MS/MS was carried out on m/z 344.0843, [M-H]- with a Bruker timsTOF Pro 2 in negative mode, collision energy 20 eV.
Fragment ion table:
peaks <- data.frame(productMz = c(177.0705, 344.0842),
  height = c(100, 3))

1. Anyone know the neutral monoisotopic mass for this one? 345.0914
2. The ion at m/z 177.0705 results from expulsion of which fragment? C8H6ClNO
3. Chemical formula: C14H20ClN3O3S
4. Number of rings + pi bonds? 6
5. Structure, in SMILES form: NS(=O)(=O)CC1CCN(C(=O)NCc2cccc(Cl)c2)CC1
